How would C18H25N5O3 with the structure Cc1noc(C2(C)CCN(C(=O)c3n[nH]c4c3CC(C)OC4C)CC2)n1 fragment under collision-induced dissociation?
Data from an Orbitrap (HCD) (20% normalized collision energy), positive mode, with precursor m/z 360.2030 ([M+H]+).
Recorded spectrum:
> m/z: 109.076; Int: 0.21 C6H9N2+
> m/z: 149.082; Int: 0.07
> m/z: 179.081; Int: 0.14 C9H11N2O2+
> m/z: 182.129; Int: 0.46 C9H16N3O+
> m/z: 197.092; Int: 0.50
> m/z: 342.193; Int: 0.26 C18H24N5O2+
> m/z: 360.203; Int: 1.00 C18H26N5O3+
